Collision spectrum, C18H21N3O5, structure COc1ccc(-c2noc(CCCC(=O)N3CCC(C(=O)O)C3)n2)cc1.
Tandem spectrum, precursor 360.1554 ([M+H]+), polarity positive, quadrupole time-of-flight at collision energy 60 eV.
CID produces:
70.0667 / 25 C4H8N+; 78.0346 / 2 C5H4N+; 82.0299 / 2 C4H4NO+; 92.0268 / 3; 96.0449 / 11 C5H6NO+; 98.0611 / 51 C5H8NO+; 114.0558 / 8 C5H8NO2+; 116.0718 / 12 C5H10NO2+; 124.0401 / 17 C6H6NO2+; 142.0506 / 31 C6H8NO3+; 149.0710 / 6 C8H9N2O+; 184.0976 / 100 C9H14NO3+; 186.0543 / 3 C11H8NO2+
Ion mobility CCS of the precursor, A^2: 187.9
